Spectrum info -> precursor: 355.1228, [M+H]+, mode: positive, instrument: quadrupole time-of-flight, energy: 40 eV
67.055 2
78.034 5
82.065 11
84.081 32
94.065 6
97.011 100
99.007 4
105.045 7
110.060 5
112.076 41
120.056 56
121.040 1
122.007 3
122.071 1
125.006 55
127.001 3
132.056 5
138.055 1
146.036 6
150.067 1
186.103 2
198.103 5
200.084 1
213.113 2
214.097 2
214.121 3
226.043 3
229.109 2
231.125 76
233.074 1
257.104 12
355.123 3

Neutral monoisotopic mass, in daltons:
354.1150
From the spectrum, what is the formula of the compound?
C18H18N4O2S
Composition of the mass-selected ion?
C18H19N4O2S+
Any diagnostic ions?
84.081 = tetrahydropyridinium (piperidine type)
Structure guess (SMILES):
O=C(Cc1cccs1)N1CCC(c2nc(-c3ccccn3)no2)CC1
